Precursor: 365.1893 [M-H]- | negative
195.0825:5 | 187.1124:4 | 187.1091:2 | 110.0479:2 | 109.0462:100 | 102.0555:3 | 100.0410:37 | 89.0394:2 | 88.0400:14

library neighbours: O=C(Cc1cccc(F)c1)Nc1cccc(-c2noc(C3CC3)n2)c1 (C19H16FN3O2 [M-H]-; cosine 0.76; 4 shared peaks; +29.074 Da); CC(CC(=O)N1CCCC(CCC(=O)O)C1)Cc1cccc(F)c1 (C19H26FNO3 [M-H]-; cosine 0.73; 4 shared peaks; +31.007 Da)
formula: C19H27FN2O4
fragments: 187.1124 C13H15O-, 109.0462 C7H6F-, 100.0410 C4H6NO2-, 88.0400 C3H6NO2-
groups: carboxylic acid; amide; tertiary amine; benzene ring; morpholine; aryl fluoride
smiles: CC(CC(=O)N1CCOC(CN(C)CC(=O)O)C1)Cc1cccc(F)c1
instrument: Bruker timsTOF Pro 2
collision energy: 60 eV
ccs: 186.2
